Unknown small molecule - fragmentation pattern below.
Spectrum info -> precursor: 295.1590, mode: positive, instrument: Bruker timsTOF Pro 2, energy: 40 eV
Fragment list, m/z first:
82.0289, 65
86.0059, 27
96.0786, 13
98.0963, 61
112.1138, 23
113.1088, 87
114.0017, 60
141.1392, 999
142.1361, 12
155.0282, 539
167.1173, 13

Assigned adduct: [M+H]+. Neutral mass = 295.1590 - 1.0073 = 294.1517 Da.
formula_candidates=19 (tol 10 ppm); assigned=C14H22N4OS; error=+1.0 ppm; rdbe=6
Explained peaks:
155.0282 C6H7N2OS+, loss of C8H16N2
141.1392 C8H17N2+, loss of C6H6N2OS
113.1088 C6H13N2+, loss of C8H10N2OS
98.0963 C6H12N+, loss of C8H11N3OS
82.0289 C4H4NO+, loss of C10H19N3S
Bond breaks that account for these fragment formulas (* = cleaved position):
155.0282 *C(=O)c1c(C)nsc1NC
141.1392 *N1CCC2CCC(C1)N2C
The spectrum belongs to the C14H22N4OS compound CNc1snc(C)c1C(=O)N1CCC2CCC(C1)N2C.
Any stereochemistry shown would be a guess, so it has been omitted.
